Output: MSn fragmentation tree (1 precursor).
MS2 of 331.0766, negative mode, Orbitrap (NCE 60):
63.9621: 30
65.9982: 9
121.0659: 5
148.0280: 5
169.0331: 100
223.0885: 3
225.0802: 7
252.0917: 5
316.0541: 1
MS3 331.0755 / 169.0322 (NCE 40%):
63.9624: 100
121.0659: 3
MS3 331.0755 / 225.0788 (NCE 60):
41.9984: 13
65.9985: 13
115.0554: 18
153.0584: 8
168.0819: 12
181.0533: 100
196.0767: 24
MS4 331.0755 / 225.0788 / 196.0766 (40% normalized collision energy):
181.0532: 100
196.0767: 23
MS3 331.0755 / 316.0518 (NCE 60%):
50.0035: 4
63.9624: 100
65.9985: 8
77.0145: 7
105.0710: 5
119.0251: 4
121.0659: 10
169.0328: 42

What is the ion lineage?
C16H15N2O4S-, minus C8H6N2O2 gives C8H9O2S-
C16H15N2O4S-, minus CH3 gives C15H12N2O4S-
- Ion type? [M-H]-
- Give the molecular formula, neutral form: C16H16N2O4S
- What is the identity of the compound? 4-ETHYL-N-(3-METHYL-2-OXO-2,3-DIHYDRO-1,3-BENZOXAZOL-6-YL)BENZENE-1-SULFONAMIDE
- Write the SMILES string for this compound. CCc1ccc(S(=O)(=O)Nc2ccc3c(c2)oc(=O)n3C)cc1
